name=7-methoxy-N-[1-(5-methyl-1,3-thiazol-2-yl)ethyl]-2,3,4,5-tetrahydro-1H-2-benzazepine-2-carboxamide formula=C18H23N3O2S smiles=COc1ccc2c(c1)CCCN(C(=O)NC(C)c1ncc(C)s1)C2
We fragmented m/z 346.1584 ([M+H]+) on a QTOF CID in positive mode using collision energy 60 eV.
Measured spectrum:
73.0112:24 77.0391:5[C6H5+] 79.0548:9[C6H7+] 91.0547:11[C7H7+] 92.0622:4[C7H8+] 103.0548:7[C8H7+] 105.0702:12[C8H9+] 120.0570:3 126.0376:85[C6H8NS+] 135.0807:100[C9H11O+] 161.0966:3[C11H13O+]
CCS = 181.3
